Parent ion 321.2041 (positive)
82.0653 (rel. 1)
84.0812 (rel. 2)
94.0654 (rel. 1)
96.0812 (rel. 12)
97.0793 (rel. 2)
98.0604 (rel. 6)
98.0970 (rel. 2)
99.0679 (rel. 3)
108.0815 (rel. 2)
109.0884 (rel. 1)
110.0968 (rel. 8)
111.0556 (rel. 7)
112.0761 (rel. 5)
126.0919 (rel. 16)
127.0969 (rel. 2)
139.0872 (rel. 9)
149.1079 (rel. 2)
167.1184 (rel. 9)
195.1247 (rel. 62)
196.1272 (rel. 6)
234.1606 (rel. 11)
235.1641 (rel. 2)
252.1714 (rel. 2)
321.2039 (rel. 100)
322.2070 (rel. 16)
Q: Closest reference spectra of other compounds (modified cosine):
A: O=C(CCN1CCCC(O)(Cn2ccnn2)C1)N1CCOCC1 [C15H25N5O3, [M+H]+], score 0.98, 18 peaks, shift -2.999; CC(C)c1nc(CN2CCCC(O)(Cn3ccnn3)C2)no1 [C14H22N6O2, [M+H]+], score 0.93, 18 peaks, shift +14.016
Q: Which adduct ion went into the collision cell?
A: [M+H]+
Q: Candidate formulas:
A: C15H24N6O2 (+2.3 ppm), C10H25ClN10 (+5.0 ppm), C19H28O4 (-6.0 ppm), C17H33ClOS (+8.6 ppm), C23H25F (+8.7 ppm); 22 CHNOPSFCl formulas within 10 ppm
Q: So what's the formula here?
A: C15H24N6O2
Q: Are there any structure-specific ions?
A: 84.0812 = tetrahydropyridinium (piperidine type)
Q: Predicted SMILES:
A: CN(CCC#N)C(=O)CCN1CCCC(O)(Cn2ccnn2)C1
Q: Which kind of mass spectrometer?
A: Bruker timsTOF Pro 2
Q: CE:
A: 20/40/60 eV combined
Q: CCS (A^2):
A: 167.3
